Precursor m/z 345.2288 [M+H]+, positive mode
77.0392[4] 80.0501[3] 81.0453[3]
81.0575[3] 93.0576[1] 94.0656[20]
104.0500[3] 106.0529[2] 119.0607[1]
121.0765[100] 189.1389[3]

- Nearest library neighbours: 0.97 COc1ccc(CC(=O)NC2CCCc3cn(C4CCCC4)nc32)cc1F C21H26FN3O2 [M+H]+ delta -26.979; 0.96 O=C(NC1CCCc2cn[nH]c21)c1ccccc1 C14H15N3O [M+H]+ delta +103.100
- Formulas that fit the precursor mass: C19H28N4O2 (+0.9 ppm), C17H33N2O3P (-3.9 ppm), C9H29FN10OS (-4.4 ppm), C14H28F4N4O (+4.6 ppm); 23 CHNOPSFCl formulas within 10 ppm
- Which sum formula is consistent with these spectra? C19H28N4O2
- Fragment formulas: 121.0765 C7H9N2+, 104.0500 C7H6N+, 94.0656 C6H8N+, 80.0501 C5H6N+
- Predicted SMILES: CC(=O)N1CCC(C(=O)NC2CCCc3cn(C4CCCC4)nc32)C1
- Which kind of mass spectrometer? Bruker timsTOF Pro 2
- Which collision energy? 60 eV
- CCS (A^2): 181.4
